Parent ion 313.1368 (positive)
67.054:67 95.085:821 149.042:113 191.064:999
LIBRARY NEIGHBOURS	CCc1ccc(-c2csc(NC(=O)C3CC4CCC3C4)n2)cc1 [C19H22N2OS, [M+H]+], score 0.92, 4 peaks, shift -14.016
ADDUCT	[M+H]+
NEUTRAL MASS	312.1296
FORMULA	C18H20N2OS
PRECURSOR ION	C18H21N2OS+
FRAGMENTS	191.064 C10H11N2S+; 95.085 C7H11+; 67.054 C5H7+
SMILES	Cc1sc(NC(=O)C2CC3CCC2C3)nc1-c1ccccc1
INSTRUMENT	Orbitrap ID-X
COLLISION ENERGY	NCE 60
